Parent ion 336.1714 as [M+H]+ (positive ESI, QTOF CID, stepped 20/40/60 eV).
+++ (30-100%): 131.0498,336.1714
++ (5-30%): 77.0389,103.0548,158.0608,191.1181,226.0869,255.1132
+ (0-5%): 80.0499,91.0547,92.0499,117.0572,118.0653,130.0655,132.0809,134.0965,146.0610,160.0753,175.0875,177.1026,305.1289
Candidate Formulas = C20H21N3O2 (+2.2 ppm), C18H26NO3P (-2.7 ppm), C13H26FN5S2 (+8.2 ppm), C14H26ClN3O4 (+8.8 ppm); 37 CHNOPSFCl formulas within 10 ppm
Formula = C20H21N3O2
Smiles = CN1C(=O)CC(CNCc2coc3ccccc23)C1c1cccnc1
Name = (4S,5R)-4-({[(1-benzofuran-3-yl)methyl]amino}methyl)-1-methyl-5-(pyridin-3-yl)pyrrolidin-2-one
